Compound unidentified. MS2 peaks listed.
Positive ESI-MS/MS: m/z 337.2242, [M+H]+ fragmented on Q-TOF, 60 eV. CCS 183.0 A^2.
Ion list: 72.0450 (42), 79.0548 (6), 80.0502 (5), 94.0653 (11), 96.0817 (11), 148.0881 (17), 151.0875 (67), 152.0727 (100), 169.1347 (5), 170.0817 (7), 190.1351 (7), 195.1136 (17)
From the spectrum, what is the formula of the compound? C17H28N4O3. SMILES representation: CN(C)C(=O)N1CCN(C(=O)c2cc(C(C)(C)C)on2)C(C)(C)C1.
